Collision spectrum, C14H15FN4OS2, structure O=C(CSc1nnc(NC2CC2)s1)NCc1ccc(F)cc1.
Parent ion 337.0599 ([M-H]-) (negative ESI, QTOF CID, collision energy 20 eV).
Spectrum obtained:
mz: 81.0452 89.9476 113.0183 143.9821 170.9935 179.0614 197.0310 198.0396 238.0457 263.0772 296.0192 337.0604
Abundance: 4 19 5 100 57 6 17 26 3 3 2 63
label: - - - [C4H4N2S2-] - - - [C9H9FNOS-] - - - [C14H14FN4OS2-]
